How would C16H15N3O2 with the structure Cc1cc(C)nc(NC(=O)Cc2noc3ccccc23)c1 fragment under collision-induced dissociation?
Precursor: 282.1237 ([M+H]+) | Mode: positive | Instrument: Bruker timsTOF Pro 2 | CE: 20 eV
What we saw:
strong (>30%): 123.092 [C7H11N2+] 149.072 [C8H9N2O+] 282.124 [C16H16N3O2+]
weak (<5%): 106.066 [C7H8N+] 160.040 [C9H6NO2+] 264.114 [C16H14N3O+]
